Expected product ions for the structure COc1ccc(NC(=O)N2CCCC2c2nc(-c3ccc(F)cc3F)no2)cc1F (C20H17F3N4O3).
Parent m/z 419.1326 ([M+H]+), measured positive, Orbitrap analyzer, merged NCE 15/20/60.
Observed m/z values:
70.065 100
181.021 51
250.079 31
252.094 19
153.025 14
419.132 8
237.104 7
